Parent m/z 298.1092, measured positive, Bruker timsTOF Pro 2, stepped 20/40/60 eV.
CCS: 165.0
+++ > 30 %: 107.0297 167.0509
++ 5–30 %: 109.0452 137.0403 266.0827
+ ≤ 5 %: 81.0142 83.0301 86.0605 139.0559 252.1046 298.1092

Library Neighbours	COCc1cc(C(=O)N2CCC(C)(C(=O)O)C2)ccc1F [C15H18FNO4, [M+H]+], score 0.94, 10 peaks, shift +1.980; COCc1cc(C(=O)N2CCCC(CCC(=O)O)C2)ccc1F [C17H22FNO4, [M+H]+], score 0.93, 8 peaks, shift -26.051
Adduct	[M+H]+
Candidate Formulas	C14H16FNO5 (+2.3 ppm), C10H15N7O2S (+3.8 ppm), C11H20FNO5S (-9.1 ppm); 32 CHNOPSFCl formulas within 10 ppm
Formula	C14H16FNO5
Fragments	167.0509 C9H8FO2+, 137.0403 C8H6FO+, 107.0297 C7H4F+
Rdbe	7
Groups	carboxylic acid; amide; methoxy; benzene ring; morpholine; aryl fluoride
Smiles	COCc1cc(C(=O)N2CCOC(C(=O)O)C2)ccc1F
